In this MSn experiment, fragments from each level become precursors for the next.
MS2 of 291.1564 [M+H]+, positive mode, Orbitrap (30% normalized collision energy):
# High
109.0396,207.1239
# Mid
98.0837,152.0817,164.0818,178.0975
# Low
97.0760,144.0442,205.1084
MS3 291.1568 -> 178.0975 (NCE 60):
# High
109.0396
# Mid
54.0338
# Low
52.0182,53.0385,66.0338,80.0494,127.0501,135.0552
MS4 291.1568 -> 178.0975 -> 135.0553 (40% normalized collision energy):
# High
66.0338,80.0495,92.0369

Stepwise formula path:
C13H19N6O2+ -(C4H7N3O)-> C9H12N3O+ -(C2H5N)-> C7H7N2O+
1. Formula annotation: C13H18N6O2
2. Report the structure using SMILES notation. Cc1nc(CN2CCN(C(=O)c3ccnn3C)CC2)no1
